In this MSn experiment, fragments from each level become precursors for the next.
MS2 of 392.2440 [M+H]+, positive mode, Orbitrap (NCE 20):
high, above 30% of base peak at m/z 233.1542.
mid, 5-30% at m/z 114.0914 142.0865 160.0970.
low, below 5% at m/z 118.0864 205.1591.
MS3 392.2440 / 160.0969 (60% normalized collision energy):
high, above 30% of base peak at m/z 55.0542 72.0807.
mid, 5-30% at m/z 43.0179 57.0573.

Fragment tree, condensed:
C22H34NO5+, minus C15H20O2 gives C7H14NO3+
Formula: C22H33NO5
Np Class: Terpenoids; Sesquiterpenoids; Drimane sesquiterpenoids
Smiles: CC(=O)NC(C(=O)OC1CCC(C)(C)C2CCC3=C(COC3=O)C12C)C(C)C
Name: Purpuride
